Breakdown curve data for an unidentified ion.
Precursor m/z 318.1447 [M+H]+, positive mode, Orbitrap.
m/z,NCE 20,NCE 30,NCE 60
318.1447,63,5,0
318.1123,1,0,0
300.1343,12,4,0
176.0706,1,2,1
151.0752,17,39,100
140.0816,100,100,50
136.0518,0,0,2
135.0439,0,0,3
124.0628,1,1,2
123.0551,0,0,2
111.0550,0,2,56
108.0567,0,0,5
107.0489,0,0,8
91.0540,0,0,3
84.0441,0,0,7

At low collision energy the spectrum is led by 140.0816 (C6H10N3O+); at high energy, 151.0752 (C9H11O2+) takes over.
{"fragments": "300.1343 C16H18N3O3+, 151.0752 C9H11O2+, 140.0816 C6H10N3O+, 111.0550 C5H7N2O+", "formula": "C16H19N3O4", "smiles": "COc1ccc(CC(=O)NCc2nc(=O)cc(C)[nH]2)cc1OC"}
